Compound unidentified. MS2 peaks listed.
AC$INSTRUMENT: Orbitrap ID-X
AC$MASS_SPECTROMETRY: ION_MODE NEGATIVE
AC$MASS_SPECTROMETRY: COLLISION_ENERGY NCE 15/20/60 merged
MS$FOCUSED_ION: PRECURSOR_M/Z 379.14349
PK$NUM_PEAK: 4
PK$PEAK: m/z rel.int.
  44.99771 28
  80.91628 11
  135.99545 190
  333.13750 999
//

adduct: [M+HCOO]-
neutral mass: 334.1448
precursor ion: C19H24ClN2O4-
fragments: 333.13750 C18H22ClN2O2-; 135.99545 C7H3ClN-
neutral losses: CH2O2 (formic acid from the adduct) to 333.13750
formula: C18H23ClN2O2
rdbe: 8
groups: amide, nitrile, benzene ring, aryl chloride
smiles: CCC(CC)C1CC(NC(=O)c2ccc(C#N)c(Cl)c2)CCO1
